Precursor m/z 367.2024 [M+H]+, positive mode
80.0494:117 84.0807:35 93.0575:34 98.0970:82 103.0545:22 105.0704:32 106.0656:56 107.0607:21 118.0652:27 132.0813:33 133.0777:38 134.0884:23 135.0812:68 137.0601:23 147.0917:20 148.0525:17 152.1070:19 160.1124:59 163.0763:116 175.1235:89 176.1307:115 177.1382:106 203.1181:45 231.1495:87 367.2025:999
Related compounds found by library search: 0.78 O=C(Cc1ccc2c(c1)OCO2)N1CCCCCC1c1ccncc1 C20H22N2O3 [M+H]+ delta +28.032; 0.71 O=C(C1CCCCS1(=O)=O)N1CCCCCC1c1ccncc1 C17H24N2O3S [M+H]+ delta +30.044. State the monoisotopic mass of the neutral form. 366.1943. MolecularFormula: C22H26N2O3. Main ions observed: 177.1382 C11H17N2+, 176.1307 C11H16N2+, 175.1235 C11H15N2+, 163.0763 C10H11O2+, 80.0494 C5H6N+. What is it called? 1-(6-methoxy-3,4-dihydro-2H-1-benzopyran-3-carbonyl)-2-(pyridin-4-yl)azepane. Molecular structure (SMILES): COc1ccc2c(c1)CC(C(=O)N1CCCCCC1c1ccncc1)CO2. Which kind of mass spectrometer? Bruker timsTOF Pro 2. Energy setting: stepped 20/40/60 eV. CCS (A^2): 181.8.
